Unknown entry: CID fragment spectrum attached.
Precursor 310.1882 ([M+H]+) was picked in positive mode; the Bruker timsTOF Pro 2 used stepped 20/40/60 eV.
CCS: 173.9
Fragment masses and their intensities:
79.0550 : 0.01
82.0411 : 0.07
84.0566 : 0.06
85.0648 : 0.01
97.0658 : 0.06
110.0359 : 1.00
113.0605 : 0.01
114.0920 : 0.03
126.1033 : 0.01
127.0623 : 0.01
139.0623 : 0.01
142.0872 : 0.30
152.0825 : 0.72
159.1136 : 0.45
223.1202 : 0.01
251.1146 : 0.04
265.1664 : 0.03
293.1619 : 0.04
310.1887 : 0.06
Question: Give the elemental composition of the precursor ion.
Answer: C14H24N5O3+
Question: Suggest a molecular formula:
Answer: C14H23N5O3
Question: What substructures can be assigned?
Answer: amide, urea, pyrazole
Question: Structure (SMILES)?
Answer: CC(C)n1nccc1NC(=O)NCC1(C(N)=O)CCOCC1
